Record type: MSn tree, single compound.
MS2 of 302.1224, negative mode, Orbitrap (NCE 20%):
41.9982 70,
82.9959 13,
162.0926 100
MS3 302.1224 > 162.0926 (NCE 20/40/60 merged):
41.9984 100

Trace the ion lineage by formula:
C17H20NO2S- -(C7H8OS)-> C10H12NO-
1. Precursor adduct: [M-H]-
2. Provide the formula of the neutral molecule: C17H21NO2S
3. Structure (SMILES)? CCC(C(=O)NCCC(O)c1cccs1)c1ccccc1
